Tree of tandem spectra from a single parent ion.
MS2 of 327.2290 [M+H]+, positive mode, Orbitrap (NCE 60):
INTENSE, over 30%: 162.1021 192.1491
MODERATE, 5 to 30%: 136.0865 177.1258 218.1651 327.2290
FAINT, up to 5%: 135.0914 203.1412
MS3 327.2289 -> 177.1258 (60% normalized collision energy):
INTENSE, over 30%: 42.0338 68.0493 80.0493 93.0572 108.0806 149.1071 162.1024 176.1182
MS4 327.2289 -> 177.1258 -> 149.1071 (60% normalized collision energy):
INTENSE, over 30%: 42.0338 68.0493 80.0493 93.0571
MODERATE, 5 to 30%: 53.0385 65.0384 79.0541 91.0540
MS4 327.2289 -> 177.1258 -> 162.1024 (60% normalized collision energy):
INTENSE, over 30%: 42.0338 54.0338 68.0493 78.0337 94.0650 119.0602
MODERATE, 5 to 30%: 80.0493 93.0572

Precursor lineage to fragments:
C18H27N6+ -(C8H12N3)-> C10H15N3+ -(CH2N)-> C9H13N2+
C18H27N6+ -(C8H12N3)-> C10H15N3+ -(CH3)-> C9H12N3+
Candidate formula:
C18H26N6
Please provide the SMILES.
Cc1nc(N2CCN(c3ncncc3C)CC2)cc(C(C)(C)C)n1
